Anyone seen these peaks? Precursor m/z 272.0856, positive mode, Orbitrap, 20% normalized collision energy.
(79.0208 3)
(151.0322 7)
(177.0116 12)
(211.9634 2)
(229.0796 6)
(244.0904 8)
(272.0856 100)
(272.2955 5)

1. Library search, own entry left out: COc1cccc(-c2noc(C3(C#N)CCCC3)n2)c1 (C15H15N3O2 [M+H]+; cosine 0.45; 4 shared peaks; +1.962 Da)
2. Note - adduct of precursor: [M+H]+
3. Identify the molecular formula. C14H13N3OS
4. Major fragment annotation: 244.0904 C13H14N3S+
5. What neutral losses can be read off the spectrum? CO (carbon monoxide) to 244.0904
6. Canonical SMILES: O=c1c2c([nH]n1-c1nc3ccccc3s1)CCCC2
